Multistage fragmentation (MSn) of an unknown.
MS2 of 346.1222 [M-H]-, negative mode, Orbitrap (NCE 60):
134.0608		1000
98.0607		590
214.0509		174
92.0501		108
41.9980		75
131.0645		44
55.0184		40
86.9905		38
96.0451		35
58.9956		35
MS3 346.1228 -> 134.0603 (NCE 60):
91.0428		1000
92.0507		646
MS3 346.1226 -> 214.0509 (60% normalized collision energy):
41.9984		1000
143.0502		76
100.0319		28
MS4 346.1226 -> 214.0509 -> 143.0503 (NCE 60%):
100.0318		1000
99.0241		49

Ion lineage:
C17H20N3O3S- -(C9H12N2O2S)-> C8H8NO-
C17H20N3O3S- -(C5H12N2S)-> C12H8NO3-
Q: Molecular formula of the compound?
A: C17H21N3O3S
Q: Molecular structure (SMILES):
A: CCN=C1SC(CC(=O)Nc2ccc(C(C)=O)cc2)C(=O)N1CC
